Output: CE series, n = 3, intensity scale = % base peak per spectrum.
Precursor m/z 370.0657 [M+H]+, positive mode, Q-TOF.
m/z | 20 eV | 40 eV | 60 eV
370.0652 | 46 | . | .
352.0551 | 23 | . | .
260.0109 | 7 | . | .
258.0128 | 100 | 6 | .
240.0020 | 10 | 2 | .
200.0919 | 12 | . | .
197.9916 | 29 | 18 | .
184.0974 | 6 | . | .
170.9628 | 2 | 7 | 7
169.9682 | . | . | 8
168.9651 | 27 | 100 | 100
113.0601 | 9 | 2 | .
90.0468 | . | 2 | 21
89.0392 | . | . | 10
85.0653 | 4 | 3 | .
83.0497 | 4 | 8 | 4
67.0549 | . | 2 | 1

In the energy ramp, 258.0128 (C10H13BrNO2+) starts as the base peak and 168.9651 (C7H6Br+) ends as it.
{"fragments": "352.0551 C16H19BrNO3+; 258.0128 C10H13BrNO2+; 240.0020 C10H11BrNO+; 200.0919 C9H14NO4+; 197.9916 C8H9BrN+; 168.9651 C7H6Br+; 90.0468 C7H6+; 89.0392 C7H5+", "formula": "C16H20BrNO4", "smiles": "CC1CC(C(=O)N(CCC(=O)O)Cc2cccc(Br)c2)CO1"}
